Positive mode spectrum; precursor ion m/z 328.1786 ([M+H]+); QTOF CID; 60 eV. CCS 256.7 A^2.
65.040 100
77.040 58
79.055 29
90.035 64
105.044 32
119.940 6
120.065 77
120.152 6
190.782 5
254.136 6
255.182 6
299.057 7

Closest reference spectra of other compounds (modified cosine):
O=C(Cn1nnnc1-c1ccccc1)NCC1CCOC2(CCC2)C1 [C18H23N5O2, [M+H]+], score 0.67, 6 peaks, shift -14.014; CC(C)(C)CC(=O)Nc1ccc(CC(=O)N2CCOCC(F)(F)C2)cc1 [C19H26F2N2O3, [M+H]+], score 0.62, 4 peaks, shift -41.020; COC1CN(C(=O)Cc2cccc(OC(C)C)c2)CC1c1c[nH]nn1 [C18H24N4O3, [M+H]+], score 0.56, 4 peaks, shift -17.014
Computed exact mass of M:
327.1695
Which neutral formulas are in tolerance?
C16H26ClN3O2 (-0.1 ppm), C14H22FN5O3 (+2.0 ppm), C12H27FN3O4P (-3.0 ppm), C17H21N5O2 (+5.5 ppm); 29 CHNOPSFCl formulas within 10 ppm
Top-ranked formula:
C17H21N5O2
For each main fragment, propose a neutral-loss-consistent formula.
90.035 C6H4N+, 79.055 C6H7+, 77.040 C6H5+, 65.040 C5H5+
Structure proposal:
O=C(CC1CCC2(CCC2)CO1)Nc1cccc(-c2nnn[nH]2)c1
